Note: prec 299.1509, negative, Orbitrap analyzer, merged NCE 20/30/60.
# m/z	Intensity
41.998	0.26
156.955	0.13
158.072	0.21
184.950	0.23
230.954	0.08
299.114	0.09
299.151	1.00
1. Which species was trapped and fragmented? [M-H]-
2. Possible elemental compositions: C13H24ClF3N2 (+0.6 ppm), C16H20N4O2 (-1.5 ppm), C11H20F4N4O (+2.8 ppm), C13H26F2O3S (+3.7 ppm), C10H26Cl2N6 (-4.7 ppm); 14 CHNOPSFCl formulas within 5 ppm
3. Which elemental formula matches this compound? C16H20N4O2
4. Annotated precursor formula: C16H19N4O2-
5. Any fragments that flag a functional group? 41.998 = cyanate
6. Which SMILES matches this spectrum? c1c(C(=O)NC2CCC(O)CC2)cncc1-c1cnn(C)c1
